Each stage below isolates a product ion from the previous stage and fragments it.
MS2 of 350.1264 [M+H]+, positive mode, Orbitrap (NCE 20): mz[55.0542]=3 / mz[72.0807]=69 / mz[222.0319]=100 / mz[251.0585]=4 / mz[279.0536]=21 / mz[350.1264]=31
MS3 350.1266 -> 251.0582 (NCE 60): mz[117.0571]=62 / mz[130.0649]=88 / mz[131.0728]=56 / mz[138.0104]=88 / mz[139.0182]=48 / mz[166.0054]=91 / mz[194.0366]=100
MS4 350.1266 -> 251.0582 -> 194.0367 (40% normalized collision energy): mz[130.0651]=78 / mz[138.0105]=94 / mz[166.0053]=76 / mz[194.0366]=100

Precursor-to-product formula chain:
C17H21ClN3O3+ -(C5H9NO)-> C12H12ClN2O2+ -(C2H3NO)-> C10H9ClNO+
What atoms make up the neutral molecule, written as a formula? C17H20ClN3O3
What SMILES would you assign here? CC1(C)CNC(=O)CN1C(=O)c1cc(N2CCCC2=O)ccc1Cl
